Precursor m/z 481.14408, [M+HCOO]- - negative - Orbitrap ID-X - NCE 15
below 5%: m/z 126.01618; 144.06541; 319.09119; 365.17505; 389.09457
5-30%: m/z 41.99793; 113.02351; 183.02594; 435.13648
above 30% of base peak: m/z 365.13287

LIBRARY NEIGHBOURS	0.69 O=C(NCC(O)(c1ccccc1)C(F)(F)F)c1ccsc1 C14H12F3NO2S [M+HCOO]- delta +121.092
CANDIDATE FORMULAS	C18H23F3N2O7 (+0.3 ppm), C15H30ClFN2O7S (+2.9 ppm), C21H22F2N2O6 (+2.9 ppm); 122 CHNOPSFCl formulas within 5 ppm
FORMULA	C18H23F3N2O7
FRAGMENTS	435.13648 C18H22F3N2O7-, 365.13287 C15H20F3N2O5-, 41.99793 CNO-
NEUTRAL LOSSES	CH2O2 (formic acid from the adduct) to 435.13648
SMILES	CCOC(=O)C1C(c2cc(OC)c(OC)c(OC)c2)NC(=O)N(C)C1(O)C(F)(F)F
